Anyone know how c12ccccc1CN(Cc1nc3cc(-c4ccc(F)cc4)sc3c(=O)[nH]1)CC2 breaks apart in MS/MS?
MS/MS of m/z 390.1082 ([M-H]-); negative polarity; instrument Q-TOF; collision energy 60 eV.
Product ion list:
"m/z","I(rel)","Annotation"
"158.0401","0.06",""
"202.0135","0.02",""
"215.0213","0.40",""
"216.0162","0.23","C11H5FN2S-"
"216.0270","0.21",""
"229.0239","0.08","C12H6FN2S-"
"257.0227","0.03",""
"258.0272","0.64","C13H7FN2OS-"
"259.0349","1.00","C13H8FN2OS-"
"270.0148","0.03","C13H5FN3OS-"
"284.0285","0.04",""
"286.0452","0.05","C14H9FN3OS-"
